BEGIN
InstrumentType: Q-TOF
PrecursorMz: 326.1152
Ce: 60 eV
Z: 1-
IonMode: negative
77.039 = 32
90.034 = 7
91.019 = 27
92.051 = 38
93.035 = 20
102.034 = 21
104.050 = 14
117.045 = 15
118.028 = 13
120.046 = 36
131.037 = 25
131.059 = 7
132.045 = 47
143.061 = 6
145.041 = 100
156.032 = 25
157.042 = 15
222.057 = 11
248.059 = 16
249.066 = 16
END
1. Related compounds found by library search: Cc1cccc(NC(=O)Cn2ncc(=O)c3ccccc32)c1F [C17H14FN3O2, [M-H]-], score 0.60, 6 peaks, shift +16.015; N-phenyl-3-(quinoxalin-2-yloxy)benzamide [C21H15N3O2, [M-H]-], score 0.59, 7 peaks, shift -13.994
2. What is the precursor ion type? [M-H]-
3. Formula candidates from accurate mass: C17H17N3O4 (+1.7 ppm), C13H21F3NO3P (+4.2 ppm), C18H18FN3S (+5.9 ppm), C11H22ClN3O6 (+8.4 ppm); 49 CHNOPSFCl formulas within 10 ppm
4. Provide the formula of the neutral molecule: C17H17N3O4
5. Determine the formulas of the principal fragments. 145.041 C8H5N2O-; 132.045 C8H6NO-; 92.051 C6H6N-
6. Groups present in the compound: amide, aniline nitrogen, benzene ring
7. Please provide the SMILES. NC(=O)CNc1ccccc1C(=O)NCc1ccc2c(c1)OCO2
